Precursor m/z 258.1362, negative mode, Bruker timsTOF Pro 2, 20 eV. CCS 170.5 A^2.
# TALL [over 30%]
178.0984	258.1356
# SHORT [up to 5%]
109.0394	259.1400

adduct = [M-H]-
neutral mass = 259.1433
candidate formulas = C13H17N5O (+0.6 ppm), C8H17F4N5 (+5.7 ppm), C11H22N3O2P (-5.7 ppm); 8 CHNOPSFCl formulas within 10 ppm
formula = C13H17N5O
fragments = 178.0984 C9H12N3O-; 109.0394 C5H5N2O-
smiles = CN(Cc1ncc[nH]1)C(=O)C1CCCc2nccn21
